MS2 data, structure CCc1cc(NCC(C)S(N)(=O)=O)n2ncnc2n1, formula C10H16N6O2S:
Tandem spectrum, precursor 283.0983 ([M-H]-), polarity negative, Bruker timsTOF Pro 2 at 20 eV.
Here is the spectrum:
ABUNDANT (over 30%):
79.9810,202.1102,283.0998
LESS ABUNDANT (5 to 30%):
162.0785
LOW ABUNDANCE (up to 5%):
203.1072
Collision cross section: 164.8
